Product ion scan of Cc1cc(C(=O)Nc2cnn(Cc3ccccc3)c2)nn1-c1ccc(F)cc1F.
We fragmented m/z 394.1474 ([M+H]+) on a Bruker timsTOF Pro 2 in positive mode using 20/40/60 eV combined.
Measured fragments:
strong (>30%): 394.1481 [C21H18F2N5O+] 221.0529 [C11H7F2N2O+] 91.0547 [C7H7+]
medium (5-30%): 178.0346 [C9H4F2N2+]
weak (<5%): 376.1370 [C21H16F2N5+] 239.0631 152.0318
Ion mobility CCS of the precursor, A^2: 203.8
